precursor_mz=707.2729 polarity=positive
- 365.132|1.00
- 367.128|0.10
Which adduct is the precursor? [2M+Na]+
Molecular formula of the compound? C16H23FN2O3S
Instrument: Bruker timsTOF Pro 2
CE: 60 eV
Collision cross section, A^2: 260.1
